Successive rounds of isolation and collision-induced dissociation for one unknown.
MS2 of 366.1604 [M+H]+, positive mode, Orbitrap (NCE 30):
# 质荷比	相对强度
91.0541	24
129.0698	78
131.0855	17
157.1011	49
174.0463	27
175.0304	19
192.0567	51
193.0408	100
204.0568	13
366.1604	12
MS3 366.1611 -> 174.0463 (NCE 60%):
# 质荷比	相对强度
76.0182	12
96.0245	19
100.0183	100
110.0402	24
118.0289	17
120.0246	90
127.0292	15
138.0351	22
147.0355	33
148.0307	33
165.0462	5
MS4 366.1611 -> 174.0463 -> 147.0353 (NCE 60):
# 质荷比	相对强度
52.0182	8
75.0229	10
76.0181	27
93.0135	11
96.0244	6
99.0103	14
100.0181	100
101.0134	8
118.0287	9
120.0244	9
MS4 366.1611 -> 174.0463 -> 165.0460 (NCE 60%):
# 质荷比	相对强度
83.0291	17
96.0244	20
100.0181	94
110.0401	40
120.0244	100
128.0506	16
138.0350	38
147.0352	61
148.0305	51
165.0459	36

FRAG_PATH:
C21H21FN3O2+ -(C12H16O2)-> C9H5FN3+ -(CHN)-> C8H4FN2+
Q: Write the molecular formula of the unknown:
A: C21H20FN3O2
Q: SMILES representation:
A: O=C(NCC1(c2ccccc2)CCOCC1)c1cc(F)cc2nccnc12
